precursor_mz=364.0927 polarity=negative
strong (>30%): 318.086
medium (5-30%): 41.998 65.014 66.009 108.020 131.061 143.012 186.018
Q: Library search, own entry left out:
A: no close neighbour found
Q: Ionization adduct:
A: [M+HCOO]-
Q: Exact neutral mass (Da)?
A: 319.0948
Q: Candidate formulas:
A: C13H14ClN7O (-1.1 ppm), C11H24ClFNO2PS (+2.2 ppm), C8H14ClF4N7 (+3.0 ppm), C10H15ClFN7O2 (-4.6 ppm); 33 CHNOPSFCl formulas within 5 ppm
Q: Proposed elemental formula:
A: C13H14ClN7O
Q: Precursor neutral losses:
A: CH2O2 (formic acid from the adduct) to 318.086
Q: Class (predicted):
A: Diazines / Pyrazines
Q: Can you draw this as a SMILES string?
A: NC(=NCc1ccccc1)NC(=O)c1nc(Cl)c(N)nc1N
Q: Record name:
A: Benzamil
Q: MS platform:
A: Orbitrap ID-X
Q: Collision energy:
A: stepped or merged NCE 15/20/60
